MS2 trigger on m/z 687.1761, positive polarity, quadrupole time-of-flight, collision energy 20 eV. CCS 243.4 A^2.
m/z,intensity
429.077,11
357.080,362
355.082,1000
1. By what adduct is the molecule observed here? [2M+Na]+
2. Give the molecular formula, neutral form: C17H17ClN2O3
